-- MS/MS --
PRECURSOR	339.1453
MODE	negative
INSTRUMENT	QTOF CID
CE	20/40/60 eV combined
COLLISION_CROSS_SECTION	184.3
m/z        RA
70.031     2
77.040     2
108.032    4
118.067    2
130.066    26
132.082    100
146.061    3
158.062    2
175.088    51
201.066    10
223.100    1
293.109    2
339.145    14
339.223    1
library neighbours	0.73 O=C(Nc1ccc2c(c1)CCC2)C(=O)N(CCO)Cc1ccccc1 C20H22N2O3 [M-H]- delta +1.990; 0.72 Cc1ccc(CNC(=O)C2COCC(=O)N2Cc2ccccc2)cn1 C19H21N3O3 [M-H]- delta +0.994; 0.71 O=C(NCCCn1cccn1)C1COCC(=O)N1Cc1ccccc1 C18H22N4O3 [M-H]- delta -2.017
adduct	[M-H]-
formula	C18H20N4O3
precursor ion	C18H19N4O3-
fragments	201.066 C11H9N2O2-; 175.088 C10H11N2O-; 146.061 C9H8NO-; 132.082 C9H10N-; 130.066 C9H8N-; 108.032 C5H4N2O-
name	N-(2-ethoxypyridin-3-yl)-5-oxo-2-phenylpiperazine-1-carboxamide
smiles	CCOc1ncccc1NC(=O)N1CC(=O)NCC1c1ccccc1
